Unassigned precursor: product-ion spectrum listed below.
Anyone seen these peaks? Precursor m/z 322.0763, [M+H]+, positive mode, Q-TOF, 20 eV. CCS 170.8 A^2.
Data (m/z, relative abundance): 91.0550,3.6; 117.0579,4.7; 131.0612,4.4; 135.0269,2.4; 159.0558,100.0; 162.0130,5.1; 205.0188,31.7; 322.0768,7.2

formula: C16H11N5OS
name: 2-(4-methylphenyl)-5-{pyrido[2,3-b]pyrazin-6-ylsulfanyl}-1,3,4-oxadiazole
smiles: Cc1ccc(-c2nnc(Sc3ccc4nccnc4n3)o2)cc1
